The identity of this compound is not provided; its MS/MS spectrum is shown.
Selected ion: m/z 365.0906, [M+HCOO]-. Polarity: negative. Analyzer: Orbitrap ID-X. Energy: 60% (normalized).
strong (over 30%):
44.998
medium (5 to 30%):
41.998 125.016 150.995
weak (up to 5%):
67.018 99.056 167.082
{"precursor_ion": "C17H18ClN2O5-", "fragments": "167.082 C8H11N2O2-; 41.998 CNO-", "formula": "C16H17ClN2O3", "rdbe": "9", "smiles": "O=C(Cc1ccc(Cl)cc1)NCCCNC(=O)c1ccco1"}
